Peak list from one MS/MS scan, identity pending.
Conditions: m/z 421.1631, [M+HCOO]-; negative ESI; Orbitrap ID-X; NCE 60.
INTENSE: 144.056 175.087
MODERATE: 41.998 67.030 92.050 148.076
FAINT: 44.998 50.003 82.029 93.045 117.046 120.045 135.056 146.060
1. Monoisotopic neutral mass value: 376.1648
2. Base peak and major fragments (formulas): 175.087 C10H11N2O-, 144.056 C8H6N3-, 92.050 C6H6N-, 67.030 C3H3N2-, 41.998 CNO-
3. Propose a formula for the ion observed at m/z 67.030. C3H3N2-
4. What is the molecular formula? C20H20N6O2
5. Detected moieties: amide; urea; benzene ring; pyridine; imidazole
6. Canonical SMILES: C(NC(=O)Nc1cccc(C(=O)NC2CC2)c1)c1cccnc1-n1ccnc1
